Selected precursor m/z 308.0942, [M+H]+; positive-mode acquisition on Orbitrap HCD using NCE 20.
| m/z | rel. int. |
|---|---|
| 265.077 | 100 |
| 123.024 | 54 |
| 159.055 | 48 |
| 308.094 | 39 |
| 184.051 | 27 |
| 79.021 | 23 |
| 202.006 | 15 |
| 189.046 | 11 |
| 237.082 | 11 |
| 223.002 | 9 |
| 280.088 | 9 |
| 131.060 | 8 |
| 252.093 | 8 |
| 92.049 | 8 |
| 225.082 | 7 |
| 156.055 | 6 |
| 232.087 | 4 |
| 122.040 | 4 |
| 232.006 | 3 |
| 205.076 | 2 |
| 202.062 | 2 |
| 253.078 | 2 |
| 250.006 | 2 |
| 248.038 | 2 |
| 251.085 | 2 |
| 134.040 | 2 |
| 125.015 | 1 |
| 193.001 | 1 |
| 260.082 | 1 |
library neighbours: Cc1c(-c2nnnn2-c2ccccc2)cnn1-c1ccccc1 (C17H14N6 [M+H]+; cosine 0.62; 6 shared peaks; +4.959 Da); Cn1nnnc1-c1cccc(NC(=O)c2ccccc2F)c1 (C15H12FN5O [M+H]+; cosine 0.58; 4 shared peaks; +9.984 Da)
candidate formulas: C16H10FN5O (0.0 ppm), C8H20ClFN3O4P (+1.7 ppm), C13H19F2NOS2 (-2.2 ppm); 23 CHNOPSFCl formulas within 5 ppm
formula: C16H10FN5O
smiles: Fc1ccccc1-c1oncc1-c1nnnn1-c1ccccc1
